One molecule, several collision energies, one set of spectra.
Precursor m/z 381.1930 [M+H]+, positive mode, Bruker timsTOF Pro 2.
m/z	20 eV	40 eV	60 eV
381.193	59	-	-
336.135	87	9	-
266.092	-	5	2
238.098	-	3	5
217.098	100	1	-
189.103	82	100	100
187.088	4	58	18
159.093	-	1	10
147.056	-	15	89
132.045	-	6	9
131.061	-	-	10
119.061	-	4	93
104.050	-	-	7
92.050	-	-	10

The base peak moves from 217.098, C12H13N2O2+, at the lowest energy to 189.103, C11H13N2O+, at the highest.
{"fragments": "336.135 C19H18N3O3+; 217.098 C12H13N2O2+; 189.103 C11H13N2O+; 187.088 C11H11N2O+; 147.056 C8H7N2O+; 119.061 C7H7N2+", "formula": "C21H24N4O3", "smiles": "CCCn1c(=O)n(CC(=O)Nc2cccc(C(=O)N(C)C)c2)c2ccccc21"}
